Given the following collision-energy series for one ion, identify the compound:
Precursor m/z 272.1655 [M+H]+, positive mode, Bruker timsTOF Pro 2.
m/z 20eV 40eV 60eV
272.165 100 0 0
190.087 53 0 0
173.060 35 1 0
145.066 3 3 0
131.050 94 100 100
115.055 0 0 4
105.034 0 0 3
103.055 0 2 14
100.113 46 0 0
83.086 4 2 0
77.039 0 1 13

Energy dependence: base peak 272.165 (C17H22NO2+) at low CE -> 131.050 (C9H7O+) at high CE.
FRAGMENTS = 190.087 C11H12NO2+; 173.060 C11H9O2+; 131.050 C9H7O+; 103.055 C8H7+; 100.113 C6H14N+; 77.039 C6H5+
FORMULA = C17H21NO2
SMILES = O=C(CCc1cc2ccccc2o1)NC1CCCCC1
